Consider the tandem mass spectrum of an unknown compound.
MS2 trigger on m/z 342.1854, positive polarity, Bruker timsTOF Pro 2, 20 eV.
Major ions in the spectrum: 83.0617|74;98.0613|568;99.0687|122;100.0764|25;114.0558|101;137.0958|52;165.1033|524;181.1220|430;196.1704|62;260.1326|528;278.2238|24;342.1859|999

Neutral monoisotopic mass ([M+H]+): 342.1854 - 1.0073 = 341.1781 Da
Neutral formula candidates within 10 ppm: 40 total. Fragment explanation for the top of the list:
C14H21F2N7O +1.6 ppm, 67%
C16H27N3O3S +2.4 ppm, 72%
C12H26F2N5O2P -3.2 ppm, 52%
C12H29ClN5O2P +9.9 ppm, 52%
Selected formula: C16H27N3O3S (error +2.4 ppm, RDBE 5).
Here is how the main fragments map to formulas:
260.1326 C12H22NO3S+, loss of C4H6N2
165.1033 C9H13N2O+, loss of C7H15NO2S
99.0687 C5H9NO+, loss of C11H19N2O2S
98.0613 C5H8NO+, loss of C11H20N2O2S
83.0617 C4H7N2+, loss of C12H21NO3S
Fragmentation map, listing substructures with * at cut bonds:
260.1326 *C1OCCCC1NS(=O)(=O)CC1CCCCC1
165.1033 *C1CCCOC1c1cnn(C)c1
99.0687 *NC1CCCOC1*
98.0613 *NC1CCCOC1*
The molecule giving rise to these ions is C1CCC(NS(=O)(=O)CC2CCCCC2)C(c2cnn(C)c2)O1 (C16H27N3O3S).
